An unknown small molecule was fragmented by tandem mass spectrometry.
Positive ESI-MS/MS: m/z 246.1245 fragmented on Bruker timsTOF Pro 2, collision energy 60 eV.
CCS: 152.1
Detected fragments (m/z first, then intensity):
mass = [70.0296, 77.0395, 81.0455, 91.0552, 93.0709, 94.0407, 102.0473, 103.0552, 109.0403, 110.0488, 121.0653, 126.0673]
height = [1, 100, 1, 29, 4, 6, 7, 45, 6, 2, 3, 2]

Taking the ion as [M+H]+, the neutral mass is 246.1245 - 1.0073 = 245.1172 Da.
Within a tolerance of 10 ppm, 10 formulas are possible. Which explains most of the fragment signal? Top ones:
C10H16FN3O3 -1.4 ppm, 78%
C5H17ClFN7O +2.1 ppm, 66%
C13H15N3O2 +3.3 ppm, 100%
C11H20NO3P -3.5 ppm, 78%
C8H16ClN7 +6.7 ppm, 75%
Formula C13H15N3O2 matches the most product ion signal (+3.3 ppm, 8 rings plus double bonds).
Interpretation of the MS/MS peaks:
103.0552 C8H7+, loss of C5H9N3O2
102.0473 C8H6+, loss of C5H10N3O2
94.0407 C4H4N3+, loss of C9H12O2
91.0552 C7H7+, loss of C6H9N3O2; benzyl/tropylium
77.0395 C6H5+, loss of C7H11N3O2; phenyl
Substructure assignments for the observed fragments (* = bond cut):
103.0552 *CCc1ccccc1*
102.0473 *CCc1ccccc1*
94.0407 *Nc1nccc(*)n1
91.0552 *Cc1ccccc1*
Formula C13H15N3O2 - structure COc1ccnc(NCCc2ccccc2O)n1.
